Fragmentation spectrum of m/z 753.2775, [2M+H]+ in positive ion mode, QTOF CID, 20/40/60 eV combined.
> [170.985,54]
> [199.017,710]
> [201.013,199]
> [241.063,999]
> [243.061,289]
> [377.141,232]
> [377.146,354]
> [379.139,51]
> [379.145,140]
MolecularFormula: C17H23ClF2N2O3.
